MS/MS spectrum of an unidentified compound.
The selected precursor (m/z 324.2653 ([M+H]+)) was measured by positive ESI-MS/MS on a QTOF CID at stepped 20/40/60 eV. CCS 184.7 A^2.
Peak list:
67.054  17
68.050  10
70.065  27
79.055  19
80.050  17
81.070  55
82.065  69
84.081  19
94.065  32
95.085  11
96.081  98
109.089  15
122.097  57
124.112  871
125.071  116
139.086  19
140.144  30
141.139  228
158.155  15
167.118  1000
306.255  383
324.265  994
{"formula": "C18H33N3O2", "smiles": "C(C=C)N1CCC(NC(=O)NCC(C)(O)C2CCCCC2)CC1", "name": "1-(2-cyclohexyl-2-hydroxypropyl)-3-[1-(prop-2-en-1-yl)piperidin-4-yl]urea"}
